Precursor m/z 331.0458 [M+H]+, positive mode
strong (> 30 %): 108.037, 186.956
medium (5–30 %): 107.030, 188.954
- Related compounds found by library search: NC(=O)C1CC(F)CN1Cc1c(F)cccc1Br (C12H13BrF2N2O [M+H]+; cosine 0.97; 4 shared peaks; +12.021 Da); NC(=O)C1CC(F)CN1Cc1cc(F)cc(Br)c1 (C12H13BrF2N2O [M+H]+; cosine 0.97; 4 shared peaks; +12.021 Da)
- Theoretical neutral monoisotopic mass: 330.0379
- Formula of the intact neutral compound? C13H16BrFN2O2
- What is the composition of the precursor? C13H17BrFN2O2+
- Major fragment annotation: 186.956 C7H5BrF+; 108.037 C7H5F+; 107.030 C7H4F+
- Proposed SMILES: CC1OCCN(Cc2ccc(Br)cc2F)C1C(N)=O
- MS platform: Bruker timsTOF Pro 2
- Collision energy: 60 eV
- CCS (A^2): 163.5
